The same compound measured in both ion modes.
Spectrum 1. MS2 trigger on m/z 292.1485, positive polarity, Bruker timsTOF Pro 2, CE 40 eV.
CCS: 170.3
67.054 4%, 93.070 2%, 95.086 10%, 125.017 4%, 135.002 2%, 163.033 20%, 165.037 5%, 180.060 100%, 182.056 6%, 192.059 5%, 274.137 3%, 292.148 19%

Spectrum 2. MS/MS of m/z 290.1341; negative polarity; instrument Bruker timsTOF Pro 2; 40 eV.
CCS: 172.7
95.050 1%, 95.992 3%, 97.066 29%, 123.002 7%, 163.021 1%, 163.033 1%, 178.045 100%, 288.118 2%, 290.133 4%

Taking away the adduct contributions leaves 291.1412 from 292.1485 as [M+H]+, 291.1414 from 290.1341 as [M-H]-.
1. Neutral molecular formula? C15H21N3OS
2. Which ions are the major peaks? from the [M-H]- precursor, 178.045 C8H8N3S-, 97.066 C6H9O-
3. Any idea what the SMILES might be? CCc1nc(NCC2(CO)CCCC2)c2ccsc2n1
